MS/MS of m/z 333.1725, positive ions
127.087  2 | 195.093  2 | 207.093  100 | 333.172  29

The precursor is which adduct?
[M+H]+
Exact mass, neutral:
332.1649
Which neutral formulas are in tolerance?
C17H21FN4O2 (+1.1 ppm), C13H26F2O7 (+1.7 ppm), C17H30ClO2P (-5.9 ppm), C9H26ClFN8S (-6.5 ppm), C18H30Cl2O (-6.5 ppm); 41 CHNOPSFCl formulas within 10 ppm
Formula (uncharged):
C17H21FN4O2
Which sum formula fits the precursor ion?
C17H22FN4O2+
MS2 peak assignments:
207.093 C11H12FN2O+
Please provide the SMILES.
CC(C)(C)c1noc(CNc2cc(N3CCCC3=O)ccc2F)n1
Instrument:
Bruker timsTOF Pro 2
CE:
20 eV
Collision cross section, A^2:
171.7
